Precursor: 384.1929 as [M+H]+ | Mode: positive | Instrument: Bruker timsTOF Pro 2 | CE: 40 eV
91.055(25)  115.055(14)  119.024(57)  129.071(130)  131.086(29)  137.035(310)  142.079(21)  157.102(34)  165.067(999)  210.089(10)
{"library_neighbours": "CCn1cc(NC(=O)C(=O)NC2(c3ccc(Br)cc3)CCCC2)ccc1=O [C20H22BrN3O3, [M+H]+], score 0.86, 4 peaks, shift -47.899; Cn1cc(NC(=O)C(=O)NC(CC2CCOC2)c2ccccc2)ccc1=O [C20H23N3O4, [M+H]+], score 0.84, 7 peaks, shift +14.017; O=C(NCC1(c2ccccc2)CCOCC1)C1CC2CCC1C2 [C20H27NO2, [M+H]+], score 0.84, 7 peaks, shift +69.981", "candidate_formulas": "C15H31Cl2N5O2 (+0.4 ppm), C24H24F3N (-1.2 ppm), C21H25N3O4 (+2.9 ppm), C13H26F5N3O4 (+3.3 ppm); 66 CHNOPSFCl formulas within 10 ppm", "formula": "C21H25N3O4", "precursor_ion": "C21H26N3O4+", "fragments": "165.067 C8H9N2O2+; 157.102 C12H13+; 137.035 C6H5N2O2+; 129.071 C10H9+; 119.024 C6H3N2O+", "smiles": "C1CC(CC(NC(=O)C(=O)Nc2ccc(=O)n(CC)c2)c2ccccc2)CO1"}
